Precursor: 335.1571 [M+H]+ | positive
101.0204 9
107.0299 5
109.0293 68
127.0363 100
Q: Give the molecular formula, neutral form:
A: C18H20F2N2O2
Q: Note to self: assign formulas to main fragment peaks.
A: 127.0363 C7H5F2+, 109.0293 C6H5O2+
Q: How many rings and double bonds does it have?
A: 9
Q: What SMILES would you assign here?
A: Cc1occc1C(=O)NC1CCN(Cc2cccc(F)c2F)CC1
Q: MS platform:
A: Bruker timsTOF Pro 2
Q: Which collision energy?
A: 60 eV
Q: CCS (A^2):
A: 174.5
